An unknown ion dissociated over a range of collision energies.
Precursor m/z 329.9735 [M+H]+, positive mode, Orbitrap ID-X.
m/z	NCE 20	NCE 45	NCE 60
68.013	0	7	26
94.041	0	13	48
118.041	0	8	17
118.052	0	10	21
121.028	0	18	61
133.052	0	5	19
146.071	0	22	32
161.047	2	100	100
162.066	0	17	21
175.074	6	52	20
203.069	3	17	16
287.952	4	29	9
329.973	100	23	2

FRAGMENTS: 203.069 C10H9N3O2+; 175.074 C9H9N3O+
FORMULA: C10H8IN3O2
SMILES: Nc1nc(Oc2ccc(I)cc2)cc(=O)[nH]1
NAME: 2-amino-6-(4-iodophenoxy)-4-pyrimidinol
